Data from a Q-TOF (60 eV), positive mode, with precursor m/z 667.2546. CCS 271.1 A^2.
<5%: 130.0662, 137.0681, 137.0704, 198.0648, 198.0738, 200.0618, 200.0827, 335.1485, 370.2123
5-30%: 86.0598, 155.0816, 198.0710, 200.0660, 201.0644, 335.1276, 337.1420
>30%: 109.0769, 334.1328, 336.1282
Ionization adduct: [2M+H]+. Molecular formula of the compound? C17H20ClN3O2. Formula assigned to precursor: C34H41Cl2N6O4+. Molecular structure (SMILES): c1ccc(Cl)c(C2CN(C(=O)Cc3c(C)n[nH]c3C)CCO2)c1.
